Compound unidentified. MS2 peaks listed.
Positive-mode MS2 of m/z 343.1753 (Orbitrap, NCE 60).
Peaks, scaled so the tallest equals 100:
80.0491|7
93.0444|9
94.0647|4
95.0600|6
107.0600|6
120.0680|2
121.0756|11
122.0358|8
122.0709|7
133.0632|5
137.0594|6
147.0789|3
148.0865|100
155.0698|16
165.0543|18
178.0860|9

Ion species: [M+H]+. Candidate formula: C18H22N4O3. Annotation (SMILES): COc1cc(OC)cc(C(=O)N(C)C2CN(c3ccc(C)nn3)C2)c1.
